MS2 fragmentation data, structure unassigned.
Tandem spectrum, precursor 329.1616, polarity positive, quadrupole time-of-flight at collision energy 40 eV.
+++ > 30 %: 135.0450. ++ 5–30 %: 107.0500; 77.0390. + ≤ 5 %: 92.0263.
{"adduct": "[M+H]+", "neutral_mass": "328.1535", "formula": "C17H20N4O3", "groups": "amide, methoxy, aniline nitrogen, benzene ring, piperazine, pyrimidine", "smiles": "O(C)c1ccc(C(=O)N2CCN(c3nccc(OC)n3)CC2)cc1"}
